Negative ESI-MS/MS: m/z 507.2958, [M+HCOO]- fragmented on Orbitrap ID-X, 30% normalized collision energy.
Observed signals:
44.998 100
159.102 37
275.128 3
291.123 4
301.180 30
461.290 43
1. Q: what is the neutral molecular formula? C27H42O6
2. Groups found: ketone, alcohol, steroid-type tetracycle
3. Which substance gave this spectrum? Podecdysone B
4. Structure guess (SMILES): CC(C)(O)CCC(O)C(C)(O)C1CC=C2C3=C(CCC21C)C1(C)CC(O)C(O)CC1C(=O)C3
5. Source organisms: Niedenzuella multiglandulosa
